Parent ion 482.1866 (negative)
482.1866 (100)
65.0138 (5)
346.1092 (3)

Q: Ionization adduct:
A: [M-H]-
Q: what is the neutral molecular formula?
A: C24H29N5O4S
Q: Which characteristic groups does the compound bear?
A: amide; aniline nitrogen; sulfonamide; benzene ring; piperazine; pyrazole
Q: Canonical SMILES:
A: CCOc1ccc(NS(=O)(=O)c2cc(C(=O)N3CCN(c4cccc(C)c4)C(C)C3)n[nH]2)cc1
Q: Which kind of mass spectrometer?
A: Orbitrap ID-X
Q: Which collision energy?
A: NCE 20%
